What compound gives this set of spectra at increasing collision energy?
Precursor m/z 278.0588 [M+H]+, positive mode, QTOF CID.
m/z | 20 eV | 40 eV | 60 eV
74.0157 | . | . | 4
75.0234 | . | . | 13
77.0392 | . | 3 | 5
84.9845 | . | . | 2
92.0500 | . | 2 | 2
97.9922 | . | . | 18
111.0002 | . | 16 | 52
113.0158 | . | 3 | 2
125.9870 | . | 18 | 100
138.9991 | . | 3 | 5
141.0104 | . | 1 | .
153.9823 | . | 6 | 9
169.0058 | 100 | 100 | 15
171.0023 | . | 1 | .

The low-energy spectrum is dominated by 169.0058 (C8H6ClO2+), the high-energy spectrum by 125.9870 (C6H3ClO+).
Fragments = 169.0058 C8H6ClO2+, 125.9870 C6H3ClO+, 111.0002 C6H4Cl+, 97.9922 C5H3Cl+, 75.0234 C6H3+
Formula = C14H12ClNO3
Smiles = COc1cc(Cl)ccc1C(=O)OCc1ccccn1
